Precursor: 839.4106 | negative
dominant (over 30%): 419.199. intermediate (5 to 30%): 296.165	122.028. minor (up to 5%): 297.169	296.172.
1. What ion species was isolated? [2M-H]-
2. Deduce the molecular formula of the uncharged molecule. C22H32N2O4S
3. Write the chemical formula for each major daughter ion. 122.028 C3H8NO2S-
4. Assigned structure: CC(C)NS(=O)(=O)Cc1ccccc1CNC(=O)C12CC3CC(CC(O)(C3)C1)C2
5. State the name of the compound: 3-hydroxy-N-[(2-{[(propan-2-yl)sulfamoyl]methyl}phenyl)methyl]adamantane-1-carboxamide
6. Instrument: Bruker timsTOF Pro 2
7. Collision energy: 60 eV
8. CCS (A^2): 275.9
